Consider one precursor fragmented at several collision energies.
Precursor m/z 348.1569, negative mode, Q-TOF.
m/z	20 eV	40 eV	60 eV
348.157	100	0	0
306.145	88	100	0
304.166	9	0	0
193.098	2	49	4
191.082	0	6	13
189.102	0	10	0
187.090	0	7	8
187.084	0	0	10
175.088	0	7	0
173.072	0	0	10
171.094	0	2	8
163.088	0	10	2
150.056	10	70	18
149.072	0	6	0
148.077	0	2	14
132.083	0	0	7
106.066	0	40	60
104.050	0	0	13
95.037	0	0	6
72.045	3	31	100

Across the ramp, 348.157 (C17H22N3O5-) is the base peak at the low end and 72.045 (C3H6NO-) at the high end.
How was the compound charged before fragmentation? [M-H]-. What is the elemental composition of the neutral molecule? C17H23N3O5. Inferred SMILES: CCc1ccnc(C(=O)N2CCOC(CN(CC(=O)O)C(C)=O)C2)c1. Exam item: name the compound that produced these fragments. 2-(N-{[4-(4-ethylpyridine-2-carbonyl)morpholin-2-yl]methyl}acetamido)acetic acid.
